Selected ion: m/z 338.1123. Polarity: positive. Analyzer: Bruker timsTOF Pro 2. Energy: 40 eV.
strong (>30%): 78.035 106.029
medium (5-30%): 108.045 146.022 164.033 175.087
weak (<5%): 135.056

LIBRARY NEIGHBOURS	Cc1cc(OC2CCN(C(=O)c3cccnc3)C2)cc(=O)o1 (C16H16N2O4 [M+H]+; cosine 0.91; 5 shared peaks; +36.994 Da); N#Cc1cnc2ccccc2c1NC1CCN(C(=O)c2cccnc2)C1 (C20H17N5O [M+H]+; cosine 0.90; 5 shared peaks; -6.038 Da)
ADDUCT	[M+H]+
FORMULA	C16H14F3N3O2
RDBE	10
GROUPS	amide; pyridine; pyrrolidine; trifluoromethyl
SMILES	O=C(c1cccnc1)N1CCC(Oc2ccc(C(F)(F)F)cn2)C1
